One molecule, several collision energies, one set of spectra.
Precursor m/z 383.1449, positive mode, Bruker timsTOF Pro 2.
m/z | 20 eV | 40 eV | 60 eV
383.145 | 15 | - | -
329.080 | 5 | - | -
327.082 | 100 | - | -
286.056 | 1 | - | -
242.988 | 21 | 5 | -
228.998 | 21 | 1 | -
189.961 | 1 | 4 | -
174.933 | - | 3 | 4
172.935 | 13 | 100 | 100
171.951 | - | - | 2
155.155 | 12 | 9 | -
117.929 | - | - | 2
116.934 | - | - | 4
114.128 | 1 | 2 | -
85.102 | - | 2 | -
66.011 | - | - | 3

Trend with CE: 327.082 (C13H20BrN4O+) dominant early, 172.935 (C4H2BrN2O+) dominant late.
ADDUCT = [M+H]+
FRAGMENTS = 327.082 C13H20BrN4O+, 242.988 C7H8BrN4O+, 228.998 C8H10BrN2O+, 172.935 C4H2BrN2O+, 155.155 C9H19N2+
FORMULA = C17H27BrN4O
SMILES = CCC(CC)CN(CCC#N)C(=O)c1nn(C(C)(C)C)cc1Br
